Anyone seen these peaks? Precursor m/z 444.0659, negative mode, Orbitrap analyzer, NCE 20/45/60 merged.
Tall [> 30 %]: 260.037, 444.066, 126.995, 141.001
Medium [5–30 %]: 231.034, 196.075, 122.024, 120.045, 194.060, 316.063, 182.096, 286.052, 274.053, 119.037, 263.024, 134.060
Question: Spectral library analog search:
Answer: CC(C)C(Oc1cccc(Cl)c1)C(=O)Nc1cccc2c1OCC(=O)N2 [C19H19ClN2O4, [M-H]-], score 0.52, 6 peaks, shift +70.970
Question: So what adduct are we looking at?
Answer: [M-H]-
Question: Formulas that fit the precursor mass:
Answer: C17H14F3N3O8 (-0.3 ppm), C15H17ClFN7O4S (-0.8 ppm), C11H21ClF4N5O3PS (+1.0 ppm), C16H18ClF2N7S2 (+2.3 ppm), C22H20ClNO5S (-4.3 ppm); 159 CHNOPSFCl formulas within 5 ppm
Question: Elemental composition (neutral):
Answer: C22H20ClNO5S
Question: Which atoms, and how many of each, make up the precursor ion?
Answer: C22H19ClNO5S-
Question: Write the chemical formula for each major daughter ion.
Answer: 141.001 C6H5O2S-, 134.060 C8H8NO-, 120.045 C7H6NO-, 119.037 C7H5NO-
Question: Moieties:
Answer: aniline nitrogen; sulfonamide; benzene ring; aryl chloride
Question: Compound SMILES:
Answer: O=S(=O)(Nc1cccc(C2OCC(COc3ccc(Cl)cc3)O2)c1)c1ccccc1
